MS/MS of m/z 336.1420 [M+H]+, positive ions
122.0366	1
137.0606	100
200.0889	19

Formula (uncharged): C18H19F2NO3. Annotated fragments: 200.0889 C10H12F2NO+. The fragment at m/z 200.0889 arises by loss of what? C8H8O2. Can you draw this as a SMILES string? c1(CN2CCOC(c3ccc(F)cc3F)C2)ccc(O)c(OC)c1. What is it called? 4-{[2-(2,4-difluorophenyl)morpholin-4-yl]methyl}-2-methoxyphenol. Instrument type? Bruker timsTOF Pro 2. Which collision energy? 20 eV. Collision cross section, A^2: 179.9.
